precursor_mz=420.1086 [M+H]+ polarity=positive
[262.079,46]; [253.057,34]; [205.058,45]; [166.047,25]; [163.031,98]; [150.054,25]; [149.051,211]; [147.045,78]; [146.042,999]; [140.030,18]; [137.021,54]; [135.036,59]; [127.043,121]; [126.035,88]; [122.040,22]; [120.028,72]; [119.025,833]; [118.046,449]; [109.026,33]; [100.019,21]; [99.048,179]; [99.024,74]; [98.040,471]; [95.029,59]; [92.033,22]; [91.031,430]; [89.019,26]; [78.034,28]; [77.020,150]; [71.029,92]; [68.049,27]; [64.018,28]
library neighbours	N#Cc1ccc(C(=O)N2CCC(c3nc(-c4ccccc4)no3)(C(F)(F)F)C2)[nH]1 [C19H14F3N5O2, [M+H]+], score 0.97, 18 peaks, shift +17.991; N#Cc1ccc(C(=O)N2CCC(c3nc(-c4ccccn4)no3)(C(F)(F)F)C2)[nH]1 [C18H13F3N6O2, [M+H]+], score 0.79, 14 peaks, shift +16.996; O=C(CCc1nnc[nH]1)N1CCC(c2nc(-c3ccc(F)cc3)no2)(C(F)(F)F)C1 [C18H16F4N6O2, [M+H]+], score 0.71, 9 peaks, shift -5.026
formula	C19H13F4N5O2
smiles	N#Cc1ccc(C(=O)N2CCC(c3nc(-c4ccc(F)cc4)no3)(C(F)(F)F)C2)[nH]1
instrument	Bruker timsTOF Pro 2
collision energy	60 eV
ccs	189.8
